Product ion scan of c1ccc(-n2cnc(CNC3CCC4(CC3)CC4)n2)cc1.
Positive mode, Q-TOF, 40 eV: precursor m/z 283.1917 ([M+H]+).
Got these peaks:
high (over 30%): 158.0719 [C9H8N3+]	103.0543	67.0543 [C5H7+]. mid (5 to 30%): 131.0608	109.1014 [C8H13+]	81.0697 [C6H9+]	79.0542 [C6H7+]	77.0387 [C6H5+]	65.0387 [C5H5+]. low (up to 5%): 175.0986 [C9H11N4+]	146.0714 [C8H8N3+]	107.0857 [C8H11+].
